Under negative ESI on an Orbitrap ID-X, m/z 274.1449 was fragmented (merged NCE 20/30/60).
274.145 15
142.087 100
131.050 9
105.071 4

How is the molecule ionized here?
[M-H]-
Neutral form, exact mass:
275.1521
Possible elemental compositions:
C16H21NO3 (+0.1 ppm), C14H23F2NS (+0.9 ppm), C11H22ClN5O (+3.2 ppm), C10H22N5O2P (+3.9 ppm), C11H21F4NO2 (+4.9 ppm); 7 CHNOPSFCl formulas within 5 ppm
Which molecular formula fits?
C16H21NO3
Precursor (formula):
C16H20NO3-
Can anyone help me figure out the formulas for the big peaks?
142.087 C7H12NO2-; 131.050 C9H7O-; 105.071 C8H9-
Annotation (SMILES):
Cc1ccccc1CC(=O)N1CCC(CC(=O)O)CC1
